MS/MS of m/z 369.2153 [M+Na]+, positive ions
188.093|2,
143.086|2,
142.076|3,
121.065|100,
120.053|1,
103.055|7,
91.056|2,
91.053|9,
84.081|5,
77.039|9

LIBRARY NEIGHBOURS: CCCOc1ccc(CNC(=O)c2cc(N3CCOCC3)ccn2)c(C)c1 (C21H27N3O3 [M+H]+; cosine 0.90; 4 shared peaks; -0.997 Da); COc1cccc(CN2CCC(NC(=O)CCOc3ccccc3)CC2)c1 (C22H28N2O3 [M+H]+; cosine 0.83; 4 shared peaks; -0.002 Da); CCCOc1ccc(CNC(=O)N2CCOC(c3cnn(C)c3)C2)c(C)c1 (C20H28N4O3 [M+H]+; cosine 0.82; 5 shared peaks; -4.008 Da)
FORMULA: C20H30N2O3
FRAGMENTS: 121.065 C8H9O+, 103.055 C8H7+, 77.039 C6H5+
SMILES: CCCOc1ccc(CNC(=O)C2CCCCN2C(=O)CC)c(C)c1
INSTRUMENT: Bruker timsTOF Pro 2
COLLISION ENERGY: 60 eV
CCS: 189.0
